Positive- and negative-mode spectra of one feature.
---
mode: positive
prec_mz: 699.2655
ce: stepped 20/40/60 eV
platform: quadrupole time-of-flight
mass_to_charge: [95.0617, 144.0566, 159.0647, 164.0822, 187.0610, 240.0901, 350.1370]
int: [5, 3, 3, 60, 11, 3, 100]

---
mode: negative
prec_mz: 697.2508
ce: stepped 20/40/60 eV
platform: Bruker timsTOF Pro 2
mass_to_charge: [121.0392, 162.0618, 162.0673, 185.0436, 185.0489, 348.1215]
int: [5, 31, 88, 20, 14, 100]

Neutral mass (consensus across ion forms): 349.1291 from 699.2655 as [2M+H]+, 349.1290 from 697.2508 as [2M-H]-
1. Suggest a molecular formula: C17H15N7O2
2. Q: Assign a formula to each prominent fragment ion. from the [2M-H]- precursor, 348.1215 C17H14N7O2-, 162.0673 C8H8N3O-
3. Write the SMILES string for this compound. Cc1cnn(Cc2cc(C(=O)Nc3cccc(-c4nnc[nH]4)c3)no2)c1
